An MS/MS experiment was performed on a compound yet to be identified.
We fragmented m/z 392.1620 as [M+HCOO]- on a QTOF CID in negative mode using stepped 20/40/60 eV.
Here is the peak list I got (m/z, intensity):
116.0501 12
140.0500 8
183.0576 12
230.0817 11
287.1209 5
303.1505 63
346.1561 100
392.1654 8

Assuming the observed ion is [M+HCOO]-, M is 392.1620 - 44.9982 = 347.1638 Da.
Mass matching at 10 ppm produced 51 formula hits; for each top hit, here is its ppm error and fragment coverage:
C14H21N9S -0.8 ppm, 100%
C21H21N3O2 +1.2 ppm, 100%
C19H26NO3P -3.6 ppm, 100%
C16H22ClN7 +3.7 ppm, 100%
C20H26ClNO2 -4.1 ppm, 100%
Peak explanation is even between C21H21N3O2 and C14H21N9S. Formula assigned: C21H21N3O2 (+1.2 ppm, RDBE 13).
Breaking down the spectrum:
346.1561 C21H20N3O2-, loss of formic acid from the adduct (CH2O2)
303.1505 C20H19N2O-, loss of C2H3NO3
287.1209 C19H15N2O-, loss of C3H7NO3
183.0576 C11H7N2O-, loss of C11H15NO3
140.0500 C10H6N-, loss of C12H16N2O4
116.0501 C8H6N-, loss of C14H16N2O4
Everything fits CCn1cc(C(=O)N2Cc3ccccc3CC2C(N)=O)c2ccccc21, a C21H21N3O2 molecule.
